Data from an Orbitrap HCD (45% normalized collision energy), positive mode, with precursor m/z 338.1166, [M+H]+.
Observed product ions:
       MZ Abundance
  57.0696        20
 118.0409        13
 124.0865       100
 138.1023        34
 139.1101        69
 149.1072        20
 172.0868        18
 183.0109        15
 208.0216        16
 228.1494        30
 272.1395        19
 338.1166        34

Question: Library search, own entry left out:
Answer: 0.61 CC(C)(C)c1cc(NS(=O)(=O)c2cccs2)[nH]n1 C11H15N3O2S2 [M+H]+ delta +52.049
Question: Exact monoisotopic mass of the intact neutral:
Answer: 337.1096
Question: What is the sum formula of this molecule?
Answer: C15H19N3O4S
Question: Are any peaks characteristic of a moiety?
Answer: 57.0696 = butyl cation
Question: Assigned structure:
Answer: Cc1ccc(S(=O)(=O)Nc2cc(C(C)(C)C)[nH]n2)cc1C(=O)O
